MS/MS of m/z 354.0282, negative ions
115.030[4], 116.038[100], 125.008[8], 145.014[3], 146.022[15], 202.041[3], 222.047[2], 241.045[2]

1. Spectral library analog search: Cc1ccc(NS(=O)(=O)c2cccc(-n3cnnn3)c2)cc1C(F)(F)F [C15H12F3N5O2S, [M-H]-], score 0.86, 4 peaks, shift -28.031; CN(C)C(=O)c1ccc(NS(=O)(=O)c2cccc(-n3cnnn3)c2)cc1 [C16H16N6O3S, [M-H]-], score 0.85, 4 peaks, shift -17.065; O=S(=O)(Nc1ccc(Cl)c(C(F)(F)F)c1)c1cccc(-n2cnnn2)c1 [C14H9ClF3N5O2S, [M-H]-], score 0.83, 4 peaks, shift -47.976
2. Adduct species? [M-H]-
3. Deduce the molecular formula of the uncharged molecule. C13H8F3N5O2S
4. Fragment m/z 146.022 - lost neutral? C7H4N4O2S
5. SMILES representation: c1ccc(-n2cnnn2)cc1S(=O)(=O)Nc1ccc(F)c(F)c1F
6. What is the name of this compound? 3-(1H-1,2,3,4-tetrazol-1-yl)-N-(2,3,4-trifluorophenyl)benzene-1-sulfonamide
7. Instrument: Bruker timsTOF Pro 2
8. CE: 40 eV
9. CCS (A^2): 179.9
